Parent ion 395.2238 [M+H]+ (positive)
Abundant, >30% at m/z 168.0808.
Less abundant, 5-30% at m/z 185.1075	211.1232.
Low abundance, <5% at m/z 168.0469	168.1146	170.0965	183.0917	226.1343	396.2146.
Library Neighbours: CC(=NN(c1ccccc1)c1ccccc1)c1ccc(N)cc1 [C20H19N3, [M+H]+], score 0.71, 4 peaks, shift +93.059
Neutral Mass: 394.2157
Formula: C26H26N4
Fragments: 211.1232 C14H15N2+; 185.1075 C12H13N2+; 168.0808 C12H10N+
Class: Pyridines and derivatives / Phenylpyridines
Groups: secondary amine; benzene ring; pyridine
Smiles: c1ccc(-c2ccc(CNCCNCc3ccc(-c4ccccn4)cc3)cc2)nc1
Instrument: Orbitrap ID-X
Collision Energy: NCE 30
